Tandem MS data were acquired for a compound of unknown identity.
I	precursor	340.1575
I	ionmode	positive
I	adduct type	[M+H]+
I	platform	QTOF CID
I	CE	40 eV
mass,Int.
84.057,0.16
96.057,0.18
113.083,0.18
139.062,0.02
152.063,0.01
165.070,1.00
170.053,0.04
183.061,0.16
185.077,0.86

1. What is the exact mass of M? 339.1495
2. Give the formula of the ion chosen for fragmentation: C18H19FN5O+
3. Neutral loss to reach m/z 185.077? C5H9N5O
4. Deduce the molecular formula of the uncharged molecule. C18H18FN5O
5. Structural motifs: urea; benzene ring; aryl fluoride
6. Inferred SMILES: Cn1ncnc1CNC(=O)NC(c1ccccc1)c1cccc(F)c1
